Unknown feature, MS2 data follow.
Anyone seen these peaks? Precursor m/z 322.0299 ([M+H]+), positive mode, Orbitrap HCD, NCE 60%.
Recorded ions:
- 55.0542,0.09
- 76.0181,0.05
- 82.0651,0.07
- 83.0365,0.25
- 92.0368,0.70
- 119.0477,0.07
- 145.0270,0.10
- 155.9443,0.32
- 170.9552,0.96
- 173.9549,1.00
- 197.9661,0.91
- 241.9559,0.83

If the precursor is [M+H]+, then M = 322.0299 - 1.0073 = 321.0226 Da.
Allowing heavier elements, C12H12BrN5O fits at +0.3 ppm (RDBE 9).
Annotated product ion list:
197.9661 C6H5BrN3+, loss of C6H8N2O
145.0270 C7H3N3O+, loss of C5H10BrN2
119.0477 C6H5N3+, loss of C6H8BrN2O
92.0368 C5H4N2+, loss of C7H9BrN3O
83.0365 C4H5NO+, loss of C8H8BrN4
82.0651 C5H8N+, loss of C7H5BrN4O
55.0542 C4H7+, loss of C8H6BrN5O
Structural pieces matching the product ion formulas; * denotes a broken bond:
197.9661 *c1nnc2ccc(Br)cn12
145.0270 *C(=O)c1nnc2ccc(*)cn12
119.0477 *c1ccc2nnc(*)n2c1
83.0365 *C(=O)NC(*)CC
With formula C12H12BrN5O, the structure that explains the spectrum is CCC(CC#N)NC(=O)c1nnc2ccc(Br)cn12.
